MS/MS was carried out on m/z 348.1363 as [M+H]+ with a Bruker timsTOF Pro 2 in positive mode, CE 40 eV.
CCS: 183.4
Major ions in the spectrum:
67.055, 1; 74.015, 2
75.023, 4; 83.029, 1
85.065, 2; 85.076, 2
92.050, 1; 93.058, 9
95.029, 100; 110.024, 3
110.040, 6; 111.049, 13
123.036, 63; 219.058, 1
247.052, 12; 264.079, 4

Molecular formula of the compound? C17H18FN3O4. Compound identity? 1-(4-fluorophenyl)-6-methoxy-4-oxo-N-[(oxolan-2-yl)methyl]-1,4-dihydropyridazine-3-carboxamide. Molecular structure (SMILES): c1cc(F)ccc1-n1nc(C(=O)NCC2CCCO2)c(=O)cc1OC.
